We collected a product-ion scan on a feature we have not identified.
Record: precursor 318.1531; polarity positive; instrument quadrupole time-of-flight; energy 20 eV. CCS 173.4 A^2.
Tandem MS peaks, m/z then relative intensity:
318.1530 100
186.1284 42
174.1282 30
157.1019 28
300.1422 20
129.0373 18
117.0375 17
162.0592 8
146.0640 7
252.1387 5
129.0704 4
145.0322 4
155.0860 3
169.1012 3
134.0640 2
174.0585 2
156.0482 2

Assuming [M+H]+, what neutral mass results? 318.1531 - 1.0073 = 317.1458 Da.
Mass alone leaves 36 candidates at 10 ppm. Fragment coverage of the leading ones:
C9H25FN5O2PS +2.4 ppm, 99%
C18H23NO2S +2.8 ppm, 100%
C8H21F2N7O2S +4.0 ppm, 95%
C11H20FN7OS +7.6 ppm, 98%
C18H20FNO3 +9.8 ppm, 71%
Tie-break: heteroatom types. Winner C18H23NO2S (+2.8 ppm, RDBE 8); runner-up C9H25FN5O2PS needs more element kinds.
Fragments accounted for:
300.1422 C18H22NOS+, loss of water (H2O)
186.1284 C13H16N+, loss of C5H8O2S
174.1282 C12H16N+, loss of C6H8O2S
162.0592 C6H12NO2S+, loss of C12H12
157.1019 C12H13+, loss of C6H11NO2S
129.0373 C6H9OS+, loss of C12H15NO
117.0375 C5H9OS+, loss of C13H15NO
Here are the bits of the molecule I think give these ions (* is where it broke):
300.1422 *C1(C(=O)NCC2C3CCc4ccccc4C32)CCSCC1
174.1282 *NCC1C2CCc3ccccc3C21
162.0592 *NC(=O)C1(O)CCSCC1
157.1019 *CC1C2CCc3ccccc3C12
Compound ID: N-({1H,1aH,2H,3H,7bH-cyclopropa[a]naphthalen-1-yl}methyl)-4-hydroxythiane-4-carboxamide; molecular formula C18H23NO2S; SMILES O=C(NCC1C2CCc3ccccc3C21)C1(O)CCSCC1
Be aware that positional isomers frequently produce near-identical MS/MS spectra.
